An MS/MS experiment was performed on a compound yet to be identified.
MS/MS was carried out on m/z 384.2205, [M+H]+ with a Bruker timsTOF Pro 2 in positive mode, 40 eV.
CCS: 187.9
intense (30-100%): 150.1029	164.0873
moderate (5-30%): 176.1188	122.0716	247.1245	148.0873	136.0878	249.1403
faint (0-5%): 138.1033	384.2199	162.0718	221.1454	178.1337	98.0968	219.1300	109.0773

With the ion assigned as [M+H]+, the free molecule has mass 384.2205 - 1.0073 = 383.2132.
Formula: C21H26FN5O, +2.8 ppm, RDBE 11 (one of 44 candidates at 10 ppm).
Product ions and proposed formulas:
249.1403 C14H18FN2O+, loss of C7H9N3
247.1245 C14H16FN2O+, loss of C7H11N3
176.1188 C10H14N3+, loss of C11H13FN2O
164.0873 C10H11FN+, loss of C11H16N4O
150.1029 C8H12N3+, loss of C13H15FN2O
148.0873 C8H10N3+, loss of C13H17FN2O
122.0716 C6H8N3+, loss of C15H19FN2O
Interpreted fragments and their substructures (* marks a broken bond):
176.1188 *CCCN(CC*)c1ccc(C)nn1
The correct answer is 1-(2-fluorophenyl)-3-[4-(6-methylpyridazin-3-yl)-1,4-diazepan-1-yl]piperidin-2-one, C21H26FN5O, SMILES Cc1ccc(N2CCCN(C3CCCN(c4ccccc4F)C3=O)CC2)nn1.
